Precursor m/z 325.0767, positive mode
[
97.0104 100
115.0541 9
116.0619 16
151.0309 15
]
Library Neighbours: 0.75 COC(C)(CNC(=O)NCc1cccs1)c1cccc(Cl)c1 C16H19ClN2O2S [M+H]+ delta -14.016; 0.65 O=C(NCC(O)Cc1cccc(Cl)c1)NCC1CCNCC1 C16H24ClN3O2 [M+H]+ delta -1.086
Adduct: [M+H]+
Candidate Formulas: C13H19ClFO4P (+0.2 ppm), C12H21Cl2F3S (+0.3 ppm), C15H17ClN2O2S (-1.6 ppm), C23H13Cl (-3.6 ppm); 48 CHNOPSFCl formulas within 5 ppm
Formula: C15H17ClN2O2S
Fragments: 151.0309 C9H8Cl+; 116.0619 C9H8+; 115.0541 C9H7+; 97.0104 C5H5S+
Smiles: O=C(NCCC(O)c1cccc(Cl)c1)NCc1cccs1
Instrument: Orbitrap ID-X
Collision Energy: NCE 60
